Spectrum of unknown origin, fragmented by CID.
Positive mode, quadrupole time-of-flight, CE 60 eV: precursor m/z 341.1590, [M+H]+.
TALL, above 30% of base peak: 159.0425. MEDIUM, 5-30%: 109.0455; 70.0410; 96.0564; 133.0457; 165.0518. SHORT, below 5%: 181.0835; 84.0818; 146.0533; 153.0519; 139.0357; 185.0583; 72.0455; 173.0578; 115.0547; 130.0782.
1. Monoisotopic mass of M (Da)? 340.1511
2. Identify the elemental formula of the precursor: C16H20F3N4O+
3. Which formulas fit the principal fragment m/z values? 159.0425 C8H6F3+, 84.0818 C5H10N+, 70.0410 C2H4N3+
4. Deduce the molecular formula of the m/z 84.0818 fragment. C5H10N+
5. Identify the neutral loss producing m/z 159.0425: C8H14N4O
6. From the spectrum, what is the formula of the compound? C16H19F3N4O
7. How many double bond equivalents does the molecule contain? 8
8. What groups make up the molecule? amide, benzene ring, trifluoromethyl
9. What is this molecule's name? N-{2-methyl-1-[4-(trifluoromethyl)phenyl]propan-2-yl}-2-(1H-1,2,4-triazol-1-yl)propanamide
10. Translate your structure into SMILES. CC(C(=O)NC(C)(C)Cc1ccc(C(F)(F)F)cc1)n1cncn1
